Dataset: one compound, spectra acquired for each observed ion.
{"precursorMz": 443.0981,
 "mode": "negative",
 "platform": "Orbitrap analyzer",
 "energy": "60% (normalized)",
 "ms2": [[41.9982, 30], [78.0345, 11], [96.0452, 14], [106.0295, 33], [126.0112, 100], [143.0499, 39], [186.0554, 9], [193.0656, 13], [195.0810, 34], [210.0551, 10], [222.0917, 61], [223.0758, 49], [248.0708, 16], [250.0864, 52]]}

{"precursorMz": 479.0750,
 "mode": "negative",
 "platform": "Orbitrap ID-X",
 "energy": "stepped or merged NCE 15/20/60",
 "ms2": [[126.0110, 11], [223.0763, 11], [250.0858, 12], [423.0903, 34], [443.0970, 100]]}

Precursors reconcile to 444.1054 from 443.0981 as [M-H]-; 444.1056 from 479.0750 as [M+Cl]-.
1. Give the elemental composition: C23H19ClF2N2O3
2. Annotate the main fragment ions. from the [M+Cl]- precursor, 443.0970 C23H18ClF2N2O3-, 423.0903 C23H17ClFN2O3-, 223.0763 C15H11O2-, 126.0110 C6H5ClN-
3. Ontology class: Benzenoids > Benzene and substituted derivatives > Benzoyl derivatives
4. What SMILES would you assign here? c1ccc(-c2cccc(C(=O)N3CC(C(=O)Nc4ccc(Cl)cc4)CC(F)(F)C3)c2)o1
